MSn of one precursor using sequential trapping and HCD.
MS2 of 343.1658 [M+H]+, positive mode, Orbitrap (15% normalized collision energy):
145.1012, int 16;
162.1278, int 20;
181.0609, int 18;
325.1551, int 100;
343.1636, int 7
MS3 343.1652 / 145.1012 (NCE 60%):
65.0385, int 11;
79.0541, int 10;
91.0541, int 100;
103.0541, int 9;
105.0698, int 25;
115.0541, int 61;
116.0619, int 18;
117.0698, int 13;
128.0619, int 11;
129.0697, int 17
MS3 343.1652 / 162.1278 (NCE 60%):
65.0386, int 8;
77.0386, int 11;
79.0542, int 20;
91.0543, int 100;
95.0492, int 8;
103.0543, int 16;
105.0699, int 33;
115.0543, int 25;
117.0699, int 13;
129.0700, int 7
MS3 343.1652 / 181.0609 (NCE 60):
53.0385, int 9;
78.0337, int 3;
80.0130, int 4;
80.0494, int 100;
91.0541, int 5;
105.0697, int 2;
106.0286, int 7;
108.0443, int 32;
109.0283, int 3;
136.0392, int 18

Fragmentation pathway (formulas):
C19H23N2O4+, minus C8H10N2O4 gives C11H13+
C19H23N2O4+, minus C8H7NO4 gives C11H16N+
C19H23N2O4+, minus C11H14O gives C8H9N2O3+
{"formula": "C19H22N2O4", "smiles": "c1cc2c(cc1NC(=O)NCC(C)(O)CCc1ccccc1)OCO2"}
